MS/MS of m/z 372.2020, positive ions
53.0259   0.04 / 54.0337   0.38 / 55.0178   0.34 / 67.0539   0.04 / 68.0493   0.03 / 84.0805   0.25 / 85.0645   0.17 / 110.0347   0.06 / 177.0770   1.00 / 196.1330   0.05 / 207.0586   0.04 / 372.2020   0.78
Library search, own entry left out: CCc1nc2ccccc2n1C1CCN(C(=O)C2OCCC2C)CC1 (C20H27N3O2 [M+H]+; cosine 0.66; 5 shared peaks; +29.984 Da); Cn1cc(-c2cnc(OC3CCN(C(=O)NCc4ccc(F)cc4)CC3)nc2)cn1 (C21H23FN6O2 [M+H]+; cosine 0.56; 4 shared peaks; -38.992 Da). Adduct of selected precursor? [M+H]+. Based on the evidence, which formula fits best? C19H25N5O3. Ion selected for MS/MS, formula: C19H26N5O3+. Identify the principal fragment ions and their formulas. 177.0770 C8H9N4O+; 85.0645 C5H9O+; 84.0805 C5H10N+; 55.0178 C3H3O+; 54.0337 C3H4N+. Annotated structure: O=C(C1CCCCO1)N1CCC(COc2ccc3nnc(C4CC4)n3n2)C1. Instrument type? Orbitrap ID-X, MSn scans merged into one pseudo-MS2. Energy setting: merged NCE 20/40/45/60.
